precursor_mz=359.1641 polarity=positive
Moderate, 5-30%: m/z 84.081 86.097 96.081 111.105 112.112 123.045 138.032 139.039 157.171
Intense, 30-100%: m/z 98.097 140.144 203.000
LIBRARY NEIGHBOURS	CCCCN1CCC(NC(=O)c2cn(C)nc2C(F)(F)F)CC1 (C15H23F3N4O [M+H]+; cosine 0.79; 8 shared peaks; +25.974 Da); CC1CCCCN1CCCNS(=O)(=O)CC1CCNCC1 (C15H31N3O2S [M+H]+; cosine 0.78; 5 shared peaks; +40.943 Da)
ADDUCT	[M+H]+
FORMULA	C16H26N2O5S
PRECURSOR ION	C16H27N2O5S+
DIAGNOSTIC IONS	84.081 = tetrahydropyridinium (piperidine type)
SMILES	CCCCN1CCC(NS(=O)(=O)c2c(C)oc(C)c2C(=O)O)CC1
NAME	4-[(1-butylpiperidin-4-yl)sulfamoyl]-2,5-dimethylfuran-3-carboxylic acid
INSTRUMENT	Bruker timsTOF Pro 2
COLLISION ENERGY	60 eV
CCS	182.6
